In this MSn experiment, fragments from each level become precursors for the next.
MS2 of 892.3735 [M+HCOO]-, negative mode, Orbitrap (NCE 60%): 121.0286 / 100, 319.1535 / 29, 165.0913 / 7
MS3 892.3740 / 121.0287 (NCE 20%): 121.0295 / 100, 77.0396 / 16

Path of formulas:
C47H58NO16-, minus C40H53NO14 gives C7H5O2-
FORMULA: C46H57NO14
CLASS: Lipids and lipid-like molecules / Prenol lipids
SMILES: CCCCCC(=O)NC(c1ccccc1)C(O)C(=O)OC1CC2(O)C(OC(=O)c3ccccc3)C3C4(OC(C)=O)COC4CC(O)C3(C)C(=O)C(OC(C)=O)C(=C1C)C2(C)C
NAME: Taxol C
